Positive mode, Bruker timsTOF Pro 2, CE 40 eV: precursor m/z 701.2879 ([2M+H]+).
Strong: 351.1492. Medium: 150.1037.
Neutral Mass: 350.1413
Formula: C16H22N4O3S
Rdbe: 8
Smiles: c1(S(=O)(=O)NCc2nnc(C3CCC3)n2C)ccc(OC)cc1C
